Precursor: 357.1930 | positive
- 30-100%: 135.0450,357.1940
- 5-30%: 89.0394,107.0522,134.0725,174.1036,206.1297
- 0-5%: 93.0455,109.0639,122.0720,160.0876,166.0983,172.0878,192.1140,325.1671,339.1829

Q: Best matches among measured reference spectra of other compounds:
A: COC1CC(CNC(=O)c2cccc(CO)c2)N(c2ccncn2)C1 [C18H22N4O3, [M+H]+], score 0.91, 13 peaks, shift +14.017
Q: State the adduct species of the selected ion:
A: [M+H]+
Q: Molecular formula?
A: C19H24N4O3
Q: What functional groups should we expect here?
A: amide, alcohol, methoxy, benzene ring, pyrrolidine, pyrimidine
Q: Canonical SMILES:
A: C1C(OC)CC(CNC(=O)c2cccc(CO)c2)N1c1cc(C)ncn1
Q: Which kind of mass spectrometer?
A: Bruker timsTOF Pro 2
Q: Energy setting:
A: stepped 20/40/60 eV
Q: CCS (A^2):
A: 188.4
